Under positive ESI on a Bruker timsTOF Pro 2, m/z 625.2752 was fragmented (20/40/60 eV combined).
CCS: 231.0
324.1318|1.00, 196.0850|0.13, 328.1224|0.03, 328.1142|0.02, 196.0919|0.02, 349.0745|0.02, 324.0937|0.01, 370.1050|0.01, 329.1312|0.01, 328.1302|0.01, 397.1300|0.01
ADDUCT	[2M+Na]+
FORMULA	C16H19N3O3
SMILES	CC(C)(CC(=O)Nc1cccc(Cn2cccn2)c1)C(=O)O
NAME	2,2-dimethyl-3-({3-[(1H-pyrazol-1-yl)methyl]phenyl}carbamoyl)propanoic acid
